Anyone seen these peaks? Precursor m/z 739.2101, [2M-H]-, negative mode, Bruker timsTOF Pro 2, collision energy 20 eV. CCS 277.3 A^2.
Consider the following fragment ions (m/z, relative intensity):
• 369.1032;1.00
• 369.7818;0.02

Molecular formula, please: C18H18N4O3S
